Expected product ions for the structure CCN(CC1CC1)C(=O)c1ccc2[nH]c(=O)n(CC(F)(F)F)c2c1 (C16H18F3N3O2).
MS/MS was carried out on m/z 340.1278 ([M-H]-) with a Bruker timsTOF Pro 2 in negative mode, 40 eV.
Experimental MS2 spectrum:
127.0303 20
242.1303 16
252.1143 7
272.1204 100
300.1158 4
320.1212 16
Ion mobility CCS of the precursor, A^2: 178.8
